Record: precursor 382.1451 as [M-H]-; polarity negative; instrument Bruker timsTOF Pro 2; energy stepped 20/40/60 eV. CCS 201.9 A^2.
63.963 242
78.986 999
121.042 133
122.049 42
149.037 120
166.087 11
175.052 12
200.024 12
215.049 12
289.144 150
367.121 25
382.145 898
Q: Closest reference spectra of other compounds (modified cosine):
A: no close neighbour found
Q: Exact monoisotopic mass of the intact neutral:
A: 383.1515
Q: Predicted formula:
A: C17H25N3O5S
Q: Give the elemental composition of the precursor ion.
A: C17H24N3O5S-
Q: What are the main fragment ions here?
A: 122.049 C6H6N2O-, 121.042 C6H5N2O-, 78.986 CH3O2S-, 63.963 O2S-
Q: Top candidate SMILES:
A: COc1cc(NC(=O)C(C)NC(=O)C2CCCC2)ccc1NS(C)(=O)=O
Q: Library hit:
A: 2-(cyclopentylformamido)-N-(4-methanesulfonamido-3-methoxyphenyl)propanamide
